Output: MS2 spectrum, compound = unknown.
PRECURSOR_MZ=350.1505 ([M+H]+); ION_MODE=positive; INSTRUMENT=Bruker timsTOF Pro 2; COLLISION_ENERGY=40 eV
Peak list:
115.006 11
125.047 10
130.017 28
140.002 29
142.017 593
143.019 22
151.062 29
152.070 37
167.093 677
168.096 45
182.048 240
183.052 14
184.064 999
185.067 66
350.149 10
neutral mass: 349.1418
precursor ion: C15H21ClN7O+
fragments: 184.064 C8H11ClN3+; 182.048 C8H9ClN3+; 167.093 C7H11N4O+; 142.017 C5H5ClN3+
formula: C15H20ClN7O
smiles: CC(C)c1nc(NC(=O)c2nc(N3CCCC3)ncc2Cl)n(C)n1
